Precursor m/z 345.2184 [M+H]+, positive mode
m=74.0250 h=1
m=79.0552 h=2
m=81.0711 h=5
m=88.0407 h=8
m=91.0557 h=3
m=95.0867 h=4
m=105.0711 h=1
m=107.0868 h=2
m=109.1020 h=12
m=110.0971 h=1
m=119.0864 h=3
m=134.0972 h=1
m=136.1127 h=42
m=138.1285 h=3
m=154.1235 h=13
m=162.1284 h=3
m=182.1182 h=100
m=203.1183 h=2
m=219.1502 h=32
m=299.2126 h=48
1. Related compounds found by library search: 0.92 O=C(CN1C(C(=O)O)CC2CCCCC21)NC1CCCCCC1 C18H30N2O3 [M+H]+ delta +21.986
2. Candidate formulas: C10H29FN8O2S (-2.0 ppm), C20H28N2O3 (+3.3 ppm), C16H32F3O2P (+5.6 ppm), C25H28O (-8.4 ppm); 26 CHNOPSFCl formulas within 10 ppm
3. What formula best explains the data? C20H28N2O3
4. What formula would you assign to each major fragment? 299.2126 C19H27N2O+; 182.1182 C10H16NO2+; 136.1127 C9H14N+
5. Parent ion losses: CH2O2 (formic acid (or H2O + CO)) to 299.2126
6. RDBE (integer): 8
7. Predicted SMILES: O=C(CN1C(C(=O)O)CC2CCCCC21)NCCCc1ccccc1
8. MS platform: Bruker timsTOF Pro 2
9. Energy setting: 40 eV
10. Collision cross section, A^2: 181.4
